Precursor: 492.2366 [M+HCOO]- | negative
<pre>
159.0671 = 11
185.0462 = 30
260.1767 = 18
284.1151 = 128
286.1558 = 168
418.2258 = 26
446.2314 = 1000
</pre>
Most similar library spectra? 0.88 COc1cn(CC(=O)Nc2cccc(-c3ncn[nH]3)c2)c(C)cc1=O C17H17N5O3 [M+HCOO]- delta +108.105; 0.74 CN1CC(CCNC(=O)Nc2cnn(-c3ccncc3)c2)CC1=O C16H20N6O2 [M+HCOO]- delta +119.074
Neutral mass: 447.2383
Which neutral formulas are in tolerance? C24H29N7O2 (+0.3 ppm), C17H34F4N5O2P (-0.5 ppm), C15H38ClN7O4S (-2.4 ppm); 58 CHNOPSFCl formulas within 5 ppm
Formula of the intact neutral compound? C24H29N7O2
Exercise: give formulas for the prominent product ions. 446.2314 C24H28N7O2-; 286.1558 C16H20N3O2-; 284.1151 C14H14N5O2-
Canonical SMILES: CCCC(NC(=O)Cc1ccc(-n2cnnn2)cc1)C(=O)Nc1cccc(N2CCCC2)c1
MS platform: Orbitrap ID-X
CE: NCE 15
